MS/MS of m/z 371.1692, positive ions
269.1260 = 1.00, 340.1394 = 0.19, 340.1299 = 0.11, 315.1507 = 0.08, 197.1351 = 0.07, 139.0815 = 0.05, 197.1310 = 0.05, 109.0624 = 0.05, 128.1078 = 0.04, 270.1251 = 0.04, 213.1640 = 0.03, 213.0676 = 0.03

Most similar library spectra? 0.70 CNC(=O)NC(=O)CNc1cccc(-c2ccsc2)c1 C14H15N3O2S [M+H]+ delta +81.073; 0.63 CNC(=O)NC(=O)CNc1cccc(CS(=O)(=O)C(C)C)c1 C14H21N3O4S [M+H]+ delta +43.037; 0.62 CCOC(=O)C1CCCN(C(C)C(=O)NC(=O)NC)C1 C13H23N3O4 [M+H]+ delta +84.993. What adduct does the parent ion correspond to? [M+Na]+. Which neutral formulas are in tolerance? C9H26ClFN8O3 (-0.2 ppm), C17H24N4O4 (+0.6 ppm), C14H28ClF3N2O2 (+2.4 ppm); 38 CHNOPSFCl formulas within 10 ppm. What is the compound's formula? C17H24N4O4. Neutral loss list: CH5N (methylamine) to 340.1299. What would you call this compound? 1-[2-({3-[4-(hydroxymethyl)piperidine-1-carbonyl]phenyl}amino)acetyl]-3-methylurea. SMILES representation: CNC(=O)NC(=O)CNc1cccc(C(=O)N2CCC(CO)CC2)c1. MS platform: Bruker timsTOF Pro 2. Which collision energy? 40 eV. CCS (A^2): 190.4.
